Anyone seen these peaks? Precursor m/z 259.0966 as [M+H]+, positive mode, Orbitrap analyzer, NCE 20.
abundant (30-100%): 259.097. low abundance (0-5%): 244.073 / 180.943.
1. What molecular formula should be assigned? C15H14O4
2. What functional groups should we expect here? methoxy; benzene ring
3. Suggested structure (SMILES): COc1c2c(cc3ccc(=O)oc13)C=CC(C)(C)O2
4. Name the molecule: Luvangetin
